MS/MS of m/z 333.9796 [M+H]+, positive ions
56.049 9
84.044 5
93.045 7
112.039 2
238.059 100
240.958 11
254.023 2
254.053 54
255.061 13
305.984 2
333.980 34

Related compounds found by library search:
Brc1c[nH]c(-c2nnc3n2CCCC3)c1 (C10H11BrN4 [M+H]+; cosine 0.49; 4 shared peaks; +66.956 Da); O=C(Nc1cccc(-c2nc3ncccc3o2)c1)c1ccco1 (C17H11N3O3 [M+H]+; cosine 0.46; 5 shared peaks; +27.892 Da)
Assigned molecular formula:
C11H7BrF3N3O
What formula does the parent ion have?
C11H8BrF3N3O+
Ring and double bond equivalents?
8
Deduced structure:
Oc1cccnc1Nc1ncc(C(F)(F)F)cc1Br
Instrument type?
Orbitrap ID-X
Which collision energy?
NCE 45%
